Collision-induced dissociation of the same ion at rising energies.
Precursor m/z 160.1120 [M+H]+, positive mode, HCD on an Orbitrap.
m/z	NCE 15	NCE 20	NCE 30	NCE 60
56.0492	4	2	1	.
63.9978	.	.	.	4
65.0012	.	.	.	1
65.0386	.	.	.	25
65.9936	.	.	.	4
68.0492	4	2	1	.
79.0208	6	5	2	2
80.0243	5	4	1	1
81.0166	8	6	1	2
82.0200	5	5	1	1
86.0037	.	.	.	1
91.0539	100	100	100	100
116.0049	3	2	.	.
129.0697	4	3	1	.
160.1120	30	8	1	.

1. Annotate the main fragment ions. 91.0539 C7H7+; 65.0386 C5H5+
2. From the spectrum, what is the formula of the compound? C11H13N
3. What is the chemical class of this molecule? Benzene and substituted derivatives / Phenylmethylamines
4. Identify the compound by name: pargyline
5. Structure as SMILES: C#CCN(C)Cc1ccccc1
